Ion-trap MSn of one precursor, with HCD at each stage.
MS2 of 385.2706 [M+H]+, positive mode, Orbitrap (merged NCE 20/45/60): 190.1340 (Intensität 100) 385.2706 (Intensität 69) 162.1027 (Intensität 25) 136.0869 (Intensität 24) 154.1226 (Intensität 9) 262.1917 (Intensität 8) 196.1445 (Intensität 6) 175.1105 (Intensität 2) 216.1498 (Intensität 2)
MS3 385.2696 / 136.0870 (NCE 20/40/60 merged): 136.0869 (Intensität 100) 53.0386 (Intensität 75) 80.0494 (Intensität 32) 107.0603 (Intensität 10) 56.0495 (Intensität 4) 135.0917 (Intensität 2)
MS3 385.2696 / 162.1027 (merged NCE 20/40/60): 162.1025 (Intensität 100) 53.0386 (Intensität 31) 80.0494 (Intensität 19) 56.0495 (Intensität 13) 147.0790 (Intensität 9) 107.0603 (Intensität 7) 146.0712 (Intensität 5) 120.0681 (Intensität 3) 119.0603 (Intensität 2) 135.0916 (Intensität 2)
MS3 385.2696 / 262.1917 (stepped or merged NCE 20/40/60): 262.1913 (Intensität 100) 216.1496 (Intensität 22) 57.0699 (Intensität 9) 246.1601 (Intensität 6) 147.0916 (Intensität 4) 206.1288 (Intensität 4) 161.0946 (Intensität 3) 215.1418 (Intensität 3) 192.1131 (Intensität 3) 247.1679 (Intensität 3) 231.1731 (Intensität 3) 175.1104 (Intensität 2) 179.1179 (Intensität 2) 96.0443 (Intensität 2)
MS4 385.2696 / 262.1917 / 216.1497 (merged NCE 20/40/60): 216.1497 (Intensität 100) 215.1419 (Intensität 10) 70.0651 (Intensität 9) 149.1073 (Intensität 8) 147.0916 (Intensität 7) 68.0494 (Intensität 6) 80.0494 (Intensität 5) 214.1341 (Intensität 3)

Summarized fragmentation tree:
C21H33N6O+, minus C14H23N3O gives C7H10N3+
C21H33N6O+, minus C12H21N3O gives C9H12N3+
C21H33N6O+, minus C6H9N3 gives C15H24N3O+, minus C2H6O gives C13H18N3+
{"formula": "C21H32N6O", "smiles": "CCc1cc(N2CCCC(Nc3cc(COC)nc(C(C)(C)C)n3)C2)ncn1", "name": "2-tert-butyl-N-[1-(6-ethylpyrimidin-4-yl)piperidin-3-yl]-6-(methoxymethyl)pyrimidin-4-amine"}
